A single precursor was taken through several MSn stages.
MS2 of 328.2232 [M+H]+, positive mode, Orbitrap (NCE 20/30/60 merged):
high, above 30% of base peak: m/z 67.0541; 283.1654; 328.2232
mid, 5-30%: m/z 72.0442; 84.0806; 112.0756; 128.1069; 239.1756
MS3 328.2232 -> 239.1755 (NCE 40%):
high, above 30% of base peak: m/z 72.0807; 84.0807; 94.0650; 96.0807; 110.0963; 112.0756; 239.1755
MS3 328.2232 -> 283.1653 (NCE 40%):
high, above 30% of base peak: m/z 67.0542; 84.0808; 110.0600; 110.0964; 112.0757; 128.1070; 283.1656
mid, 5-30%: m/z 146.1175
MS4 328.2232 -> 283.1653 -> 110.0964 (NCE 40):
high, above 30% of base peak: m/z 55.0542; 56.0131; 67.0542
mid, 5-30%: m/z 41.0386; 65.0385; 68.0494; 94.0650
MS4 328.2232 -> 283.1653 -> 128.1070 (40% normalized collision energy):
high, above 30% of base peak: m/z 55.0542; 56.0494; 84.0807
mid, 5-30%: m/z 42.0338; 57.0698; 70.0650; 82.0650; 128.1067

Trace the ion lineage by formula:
C16H30N3O4+ -(C3H7NO2)-> C13H23N2O2+
C16H30N3O4+ -(C2H7N)-> C14H23N2O4+ -(C7H11NO4)-> C7H12N+
C16H30N3O4+ -(C2H7N)-> C14H23N2O4+ -(C7H9NO3)-> C7H14NO+
1. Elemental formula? C16H29N3O4
2. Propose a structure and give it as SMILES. CN(C)C(=O)N1CCC(C(=O)N2CC(CO)OC(C)(C)C2)CC1
